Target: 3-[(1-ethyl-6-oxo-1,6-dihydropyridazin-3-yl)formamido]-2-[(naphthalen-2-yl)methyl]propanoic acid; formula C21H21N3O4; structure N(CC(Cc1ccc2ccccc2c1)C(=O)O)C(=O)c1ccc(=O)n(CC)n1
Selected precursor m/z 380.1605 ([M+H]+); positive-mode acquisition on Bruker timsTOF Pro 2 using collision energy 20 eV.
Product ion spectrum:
big peaks (above 30% of base peak): 195.0814
mid-size peaks (5-30%): 151.0508	168.0774	362.1509	380.1608
